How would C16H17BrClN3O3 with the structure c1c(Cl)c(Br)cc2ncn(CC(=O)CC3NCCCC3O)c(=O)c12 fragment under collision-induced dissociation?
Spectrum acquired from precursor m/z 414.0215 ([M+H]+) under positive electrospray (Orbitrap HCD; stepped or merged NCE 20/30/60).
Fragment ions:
Intense (> 30 %): [100.076 120.081 138.091]
Moderate (5–30 %): [82.065 95.049 110.096 121.065]
Faint (≤ 5 %): [258.927]
